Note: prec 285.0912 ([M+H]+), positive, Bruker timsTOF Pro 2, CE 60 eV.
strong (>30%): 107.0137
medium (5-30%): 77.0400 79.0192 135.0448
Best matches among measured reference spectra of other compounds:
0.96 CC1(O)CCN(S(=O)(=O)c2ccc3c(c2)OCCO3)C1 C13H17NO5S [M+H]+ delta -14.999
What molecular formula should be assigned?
C12H16N2O4S
double_bond_equivalents:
6
Inferred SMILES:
NC1CCN(S(=O)(=O)c2ccc3c(c2)OCCO3)C1
Which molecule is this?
1-(2,3-dihydro-1,4-benzodioxine-6-sulfonyl)pyrrolidin-3-amine
